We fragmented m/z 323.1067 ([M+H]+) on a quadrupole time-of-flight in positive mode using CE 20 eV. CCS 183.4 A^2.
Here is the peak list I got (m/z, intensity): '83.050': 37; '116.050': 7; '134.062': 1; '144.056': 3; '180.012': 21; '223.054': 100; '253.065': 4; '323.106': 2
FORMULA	C15H18N2O4S
GROUPS	nitrile, sulfonamide, benzene ring, morpholine
SMILES	Cc1cc(S(=O)(=O)N2CCOCC23CCOC3)ccc1C#N
